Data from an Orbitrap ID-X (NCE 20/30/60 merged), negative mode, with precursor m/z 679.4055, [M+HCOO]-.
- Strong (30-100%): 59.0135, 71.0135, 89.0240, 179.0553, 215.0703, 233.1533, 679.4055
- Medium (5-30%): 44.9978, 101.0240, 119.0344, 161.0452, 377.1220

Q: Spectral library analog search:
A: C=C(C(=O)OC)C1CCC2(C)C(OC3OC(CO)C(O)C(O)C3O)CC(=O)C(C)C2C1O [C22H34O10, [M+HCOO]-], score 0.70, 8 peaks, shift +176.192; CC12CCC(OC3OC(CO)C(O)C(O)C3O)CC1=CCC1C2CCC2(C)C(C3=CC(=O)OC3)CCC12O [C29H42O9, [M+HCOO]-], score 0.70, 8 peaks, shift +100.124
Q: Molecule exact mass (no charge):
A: 634.4081
Q: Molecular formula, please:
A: C36H58O9
Q: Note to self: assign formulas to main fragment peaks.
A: 233.1533 C15H21O2-, 179.0553 C6H11O6-, 89.0240 C3H5O3-, 71.0135 C3H3O2-, 59.0135 C2H3O2-
Q: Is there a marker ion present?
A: 59.0135 = acetate or sugar cross-ring ion
Q: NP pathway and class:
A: Terpenoids > Triterpenoids
Q: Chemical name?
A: Momordicoside L
Q: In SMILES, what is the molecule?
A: C1(O)C(O)C(CO)OC(OC2C=C3C(CCC(O)C3(C)C)C3(C=O)CCC4(C)C(C(C)CC=CC(C)(C)O)CCC4(C)C23)C1O
